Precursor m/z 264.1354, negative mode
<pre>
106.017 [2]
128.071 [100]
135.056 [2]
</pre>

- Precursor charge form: [M-H]-
- Computed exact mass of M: 265.1426
- Determine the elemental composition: C13H19N3O3
- Formula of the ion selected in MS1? C13H18N3O3-
- Which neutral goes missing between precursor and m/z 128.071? C7H8N2O
- Propose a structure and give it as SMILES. CCn1cc(CC(=O)N2CCCCC2C(=O)O)cn1
- MS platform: Bruker timsTOF Pro 2
- CE: 40 eV
- CCS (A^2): 163.2
